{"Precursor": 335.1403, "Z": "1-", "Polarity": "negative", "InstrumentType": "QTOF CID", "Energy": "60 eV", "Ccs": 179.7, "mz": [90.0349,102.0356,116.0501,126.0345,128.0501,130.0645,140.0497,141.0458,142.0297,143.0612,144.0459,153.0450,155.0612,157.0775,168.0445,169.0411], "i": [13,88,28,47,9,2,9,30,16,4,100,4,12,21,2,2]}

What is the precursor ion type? [M-H]-
Parent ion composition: C20H19N2O3-
Anyone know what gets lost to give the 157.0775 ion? C10H10O3
Which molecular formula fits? C20H20N2O3
Degree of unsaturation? 12
Candidate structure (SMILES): c1cc(C#N)cc(C2CN(C(=O)CCc3ccc(O)cc3)CCO2)c1
